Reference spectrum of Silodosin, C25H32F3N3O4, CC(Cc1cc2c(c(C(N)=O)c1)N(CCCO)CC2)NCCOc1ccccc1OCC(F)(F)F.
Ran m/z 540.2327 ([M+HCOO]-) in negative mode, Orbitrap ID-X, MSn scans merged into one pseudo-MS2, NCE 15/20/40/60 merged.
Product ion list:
44.9978:77 434.2051:62 494.2243:100
